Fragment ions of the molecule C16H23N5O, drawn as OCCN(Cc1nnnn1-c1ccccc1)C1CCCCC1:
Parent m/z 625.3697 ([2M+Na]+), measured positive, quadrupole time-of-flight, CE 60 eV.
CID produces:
- 74.061 | 109 "C3H8NO+";
- 141.043 | 155;
- 156.139 | 999 "C9H18NO+";
- 324.179 | 356 "C16H23N5NaO+"
Collision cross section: 249.4
